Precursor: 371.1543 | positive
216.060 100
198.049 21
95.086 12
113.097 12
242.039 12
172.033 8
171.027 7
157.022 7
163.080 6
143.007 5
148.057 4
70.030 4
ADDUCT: [M+H]+
FORMULA: C18H24ClFN2O3
GROUPS: urea; benzene ring; morpholine; aryl fluoride; aryl chloride
SMILES: N(C(=O)N1CCOC(c2ccc(F)c(Cl)c2)C1)C(CC)C1CCCO1
INSTRUMENT: Bruker timsTOF Pro 2
COLLISION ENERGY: 40 eV
CCS: 187.5
